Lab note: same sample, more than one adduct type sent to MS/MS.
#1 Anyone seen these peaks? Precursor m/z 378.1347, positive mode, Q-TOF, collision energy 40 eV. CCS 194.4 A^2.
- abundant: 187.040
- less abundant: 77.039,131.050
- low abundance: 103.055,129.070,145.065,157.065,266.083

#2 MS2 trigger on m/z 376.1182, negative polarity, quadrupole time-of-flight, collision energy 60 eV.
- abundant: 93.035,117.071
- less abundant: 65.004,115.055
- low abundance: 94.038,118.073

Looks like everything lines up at 377.1274 from 378.1347 as [M+H]+; 377.1255 from 376.1182 as [M-H]- neutral.
Question: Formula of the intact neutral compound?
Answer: C22H19NO5
Question: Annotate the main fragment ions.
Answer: from the [M+H]+ precursor, 187.040 C11H7O3+; 131.050 C9H7O+; 129.070 C10H9+; 103.055 C8H7+; 77.039 C6H5+
Question: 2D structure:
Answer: o1c(Oc2ccccc2)ccc1C(=O)N1CC(C(=O)O)C(c2ccccc2)C1
